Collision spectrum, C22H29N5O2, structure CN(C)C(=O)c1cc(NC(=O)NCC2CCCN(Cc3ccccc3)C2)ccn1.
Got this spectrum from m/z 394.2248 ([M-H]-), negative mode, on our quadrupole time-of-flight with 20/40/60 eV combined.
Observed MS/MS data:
92.038 (3, C5H4N2-), 93.046 (5, C5H5N2-), 149.059 (8), 164.084 (100, C8H10N3O-), 394.225 (18, C22H28N5O2-)
Ion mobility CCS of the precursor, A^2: 207.3
